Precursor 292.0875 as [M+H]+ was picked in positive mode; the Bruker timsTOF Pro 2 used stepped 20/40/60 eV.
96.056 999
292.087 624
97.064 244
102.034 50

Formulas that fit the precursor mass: C12H13N5O2S (+4.2 ppm), C6H13ClF3N7O (-6.9 ppm), C6H16Cl2FN7O (+8.5 ppm); 45 CHNOPSFCl formulas within 10 ppm
Determine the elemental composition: C12H13N5O2S
Which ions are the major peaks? 102.034 C7H4N+; 96.056 C4H6N3+
Translate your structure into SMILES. Cc1n[nH]c(CN(C)S(=O)(=O)c2cccc(C#N)c2)n1
